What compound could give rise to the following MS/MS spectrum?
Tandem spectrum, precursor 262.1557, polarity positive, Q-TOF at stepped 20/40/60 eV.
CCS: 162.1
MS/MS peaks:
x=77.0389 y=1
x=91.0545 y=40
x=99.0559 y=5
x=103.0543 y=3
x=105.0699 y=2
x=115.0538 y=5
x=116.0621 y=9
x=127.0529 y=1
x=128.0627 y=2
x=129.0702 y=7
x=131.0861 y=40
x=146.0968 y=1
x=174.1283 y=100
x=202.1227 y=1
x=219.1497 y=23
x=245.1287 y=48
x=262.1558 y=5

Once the [M+H]+ adduct is accounted for, M = 262.1557 - 1.0073 = 261.1484 Da.
Exam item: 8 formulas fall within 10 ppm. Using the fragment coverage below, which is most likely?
C7H19N9S 0.0 ppm, 31%
C11H20FN3O3 -1.7 ppm, 65%
C14H19N3O2 +2.7 ppm, 100%
C9H20ClN7 +5.9 ppm, 17%
C7H16FN9O +8.6 ppm, 100%
Result: C14H19N3O2 (+2.7 ppm, RDBE 7). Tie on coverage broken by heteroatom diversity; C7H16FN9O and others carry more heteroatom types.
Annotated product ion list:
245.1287 C14H17N2O2+, loss of ammonia (H3N)
219.1497 C13H19N2O+, loss of isocyanic acid (CHNO)
174.1283 C12H16N+, loss of C2H4N2O2
131.0861 C10H11+, loss of C4H9N3O2
129.0702 C10H9+, loss of C4H11N3O2
116.0621 C9H8+, loss of C5H12N3O2
91.0545 C7H7+, loss of C7H13N3O2; benzyl/tropylium
Fragment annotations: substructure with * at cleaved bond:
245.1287 *C(=O)NC(=O)C(C)N1CCC(c2ccccc2)C1
219.1497 *NC(=O)C(C)N1CCC(c2ccccc2)C1
174.1283 *C(C)N1CCC(c2ccccc2)C1
131.0861 *CCC(C*)c1ccccc1
Formula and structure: C14H19N3O2; CC(C(=O)NC(N)=O)N1CCC(c2ccccc2)C1
